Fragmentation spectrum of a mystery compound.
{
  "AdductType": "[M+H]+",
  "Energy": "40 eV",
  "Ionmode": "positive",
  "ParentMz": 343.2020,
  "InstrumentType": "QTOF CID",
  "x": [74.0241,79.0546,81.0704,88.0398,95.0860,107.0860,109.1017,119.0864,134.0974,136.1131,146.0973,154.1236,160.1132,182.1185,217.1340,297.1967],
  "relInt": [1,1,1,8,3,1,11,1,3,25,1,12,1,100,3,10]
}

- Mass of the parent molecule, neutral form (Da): 342.1943
- For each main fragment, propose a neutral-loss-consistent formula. 182.1185 C10H16NO2+; 154.1236 C9H16NO+; 136.1131 C9H14N+
- The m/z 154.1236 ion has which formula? C9H16NO+
- To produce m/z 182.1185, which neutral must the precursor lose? C10H11NO
- Formula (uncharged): C20H26N2O3
- Proposed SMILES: CC1Cc2ccccc2N1C(=O)CN1C(C(=O)O)CC2CCCCC21
- Assigned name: 1-[2-(2-methyl-2,3-dihydro-1H-indol-1-yl)-2-oxoethyl]-octahydro-1H-indole-2-carboxylic acid
